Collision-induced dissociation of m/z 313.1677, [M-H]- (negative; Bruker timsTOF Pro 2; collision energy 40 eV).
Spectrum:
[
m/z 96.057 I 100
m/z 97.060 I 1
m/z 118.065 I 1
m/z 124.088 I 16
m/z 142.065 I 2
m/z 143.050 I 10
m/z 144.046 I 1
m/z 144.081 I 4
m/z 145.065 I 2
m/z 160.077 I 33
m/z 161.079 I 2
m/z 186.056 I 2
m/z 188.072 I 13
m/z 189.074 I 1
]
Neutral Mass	314.1743
Candidate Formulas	C17H22N4O2 (+2.2 ppm), C13H27FO7 (+2.8 ppm), C12H23ClN8 (+5.0 ppm), C12H28FN2O4P (-6.7 ppm); 27 CHNOPSFCl formulas within 10 ppm
Formula	C17H22N4O2
Smiles	CCn1ncc(C)c1NC(=O)NC1c2ccccc2CCC1O
Name	rac-3-(1-ethyl-4-methyl-1H-pyrazol-5-yl)-1-[(1R,2S)-2-hydroxy-1,2,3,4-tetrahydronaphthalen-1-yl]urea
